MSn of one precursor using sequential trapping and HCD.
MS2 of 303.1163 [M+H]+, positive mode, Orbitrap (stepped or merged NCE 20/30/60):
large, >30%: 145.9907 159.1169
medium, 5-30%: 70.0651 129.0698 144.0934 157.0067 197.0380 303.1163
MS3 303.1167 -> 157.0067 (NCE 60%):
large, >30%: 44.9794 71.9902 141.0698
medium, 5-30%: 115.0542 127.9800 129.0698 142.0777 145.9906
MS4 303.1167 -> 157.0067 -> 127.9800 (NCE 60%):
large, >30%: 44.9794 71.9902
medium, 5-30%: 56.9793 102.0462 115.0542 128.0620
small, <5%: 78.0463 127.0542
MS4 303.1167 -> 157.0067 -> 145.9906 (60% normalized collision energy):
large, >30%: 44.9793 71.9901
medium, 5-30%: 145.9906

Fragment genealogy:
C16H19N2O2S+ -(C11H14)-> C5H5N2O2S+ -(CH3N)-> C4H2NO2S+
Formula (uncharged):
C16H18N2O2S
Propose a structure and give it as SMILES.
Cc1cccc(C2CCCN2C(=O)c2csc(=O)[nH]2)c1C
